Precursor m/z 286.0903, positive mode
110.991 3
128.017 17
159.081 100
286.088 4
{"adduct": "[M+H-H2O]+", "candidate_formulas": "C11H20F3NOS2 (-0.8 ppm), C14H11F2N5O (+1.4 ppm), C16H17NO3S (+2.2 ppm), C11H12F3N5O2 (-2.4 ppm), C13H21NO3S2 (-8.9 ppm); 44 CHNOPSFCl formulas within 10 ppm", "formula": "C16H17NO3S", "groups": "carboxylic acid, amide, benzene ring, thiophene", "smiles": "Cc1cccc(CC(CNC(=O)c2cccs2)C(=O)O)c1", "instrument": "Bruker timsTOF Pro 2", "collision_energy": "20 eV", "ccs": "164.4"}
